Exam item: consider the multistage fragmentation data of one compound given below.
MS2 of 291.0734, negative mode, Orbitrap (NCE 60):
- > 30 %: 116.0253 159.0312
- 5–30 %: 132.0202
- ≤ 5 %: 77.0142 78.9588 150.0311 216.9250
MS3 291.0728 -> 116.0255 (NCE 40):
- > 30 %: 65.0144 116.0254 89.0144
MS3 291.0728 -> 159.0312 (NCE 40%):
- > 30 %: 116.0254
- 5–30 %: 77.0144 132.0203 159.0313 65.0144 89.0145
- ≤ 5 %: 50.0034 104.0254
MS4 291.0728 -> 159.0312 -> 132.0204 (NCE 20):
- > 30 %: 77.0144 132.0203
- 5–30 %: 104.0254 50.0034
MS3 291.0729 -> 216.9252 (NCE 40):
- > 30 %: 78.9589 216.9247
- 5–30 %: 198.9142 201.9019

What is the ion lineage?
C12H11N4O5- -(C6H9NO5)-> C6H2N3-
C12H11N4O5- -(C5H8O4)-> C7H3N4O- -(CHN)-> C6H2N3O-
Q: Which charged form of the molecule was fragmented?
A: [M-H]-
Q: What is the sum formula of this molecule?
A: C12H12N4O5
Q: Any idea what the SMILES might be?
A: N#Cc1cn(C2OC(CO)C(O)C2O)c2nc[nH]c(=O)c12
Q: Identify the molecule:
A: Jaspamycin
